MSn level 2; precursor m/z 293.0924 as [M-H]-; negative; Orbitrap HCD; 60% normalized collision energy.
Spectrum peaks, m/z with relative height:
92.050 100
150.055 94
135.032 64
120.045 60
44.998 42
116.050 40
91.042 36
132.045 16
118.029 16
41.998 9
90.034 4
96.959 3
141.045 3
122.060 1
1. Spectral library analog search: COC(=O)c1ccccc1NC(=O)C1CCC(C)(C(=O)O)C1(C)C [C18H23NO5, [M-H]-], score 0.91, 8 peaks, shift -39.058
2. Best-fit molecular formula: C17H14N2O3
3. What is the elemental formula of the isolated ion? C17H13N2O3-
4. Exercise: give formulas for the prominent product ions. 150.055 C8H8NO2-, 135.032 C7H5NO2-, 92.050 C6H6N-
5. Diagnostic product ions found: 41.998 = cyanate
6. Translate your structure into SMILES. COC(=O)c1ccccc1NC(=O)c1c[nH]c2ccccc12
7. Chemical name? Cephalandole B
